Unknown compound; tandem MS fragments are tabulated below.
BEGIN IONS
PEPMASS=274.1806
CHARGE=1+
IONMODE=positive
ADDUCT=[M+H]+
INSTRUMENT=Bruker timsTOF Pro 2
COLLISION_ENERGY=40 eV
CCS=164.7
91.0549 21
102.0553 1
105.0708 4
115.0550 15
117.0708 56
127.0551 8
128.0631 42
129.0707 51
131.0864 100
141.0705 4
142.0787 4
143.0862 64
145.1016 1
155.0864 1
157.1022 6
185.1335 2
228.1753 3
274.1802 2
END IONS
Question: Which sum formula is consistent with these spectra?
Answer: C17H23NO2
Question: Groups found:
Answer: carboxylic acid, tertiary amine, benzene ring, piperidine
Question: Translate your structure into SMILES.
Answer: CC(C(=O)O)N1CCCC2(CCCc3ccccc32)C1
